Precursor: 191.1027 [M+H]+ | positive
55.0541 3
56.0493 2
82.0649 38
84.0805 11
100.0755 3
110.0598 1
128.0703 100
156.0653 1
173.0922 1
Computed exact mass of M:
190.0954
Possible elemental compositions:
C7H14N2O4 (+0.4 ppm)
What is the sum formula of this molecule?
C7H14N2O4
Compound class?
Carboxylic acids and derivatives
Where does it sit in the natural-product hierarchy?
Amino acids and Peptides / Small peptides
Key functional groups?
carboxylic acid; primary amine
Please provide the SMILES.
NC(CCCC(N)C(=O)O)C(=O)O
So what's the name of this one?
2,6-Diaminopimelic acid
Instrument:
Orbitrap ID-X
Collision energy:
NCE 30%
